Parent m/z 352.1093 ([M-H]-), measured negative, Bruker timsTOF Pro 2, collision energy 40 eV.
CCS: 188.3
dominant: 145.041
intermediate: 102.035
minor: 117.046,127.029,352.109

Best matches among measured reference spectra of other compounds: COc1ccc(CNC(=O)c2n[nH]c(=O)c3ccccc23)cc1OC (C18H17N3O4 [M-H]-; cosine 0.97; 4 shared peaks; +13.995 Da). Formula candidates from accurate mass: C12H24N3O5PS (-2.4 ppm), C19H16FN3O3 (-2.8 ppm), C14H24FNO4S2 (+9.9 ppm); 84 CHNOPSFCl formulas within 10 ppm. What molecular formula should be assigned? C19H16FN3O3. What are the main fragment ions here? 145.041 C8H5N2O-, 102.035 C7H4N-. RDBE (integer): 13. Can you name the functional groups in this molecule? amide, benzene ring, aryl fluoride. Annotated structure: O=C(NC1CCCOc2ccc(F)cc21)c1n[nH]c(=O)c2ccccc12.
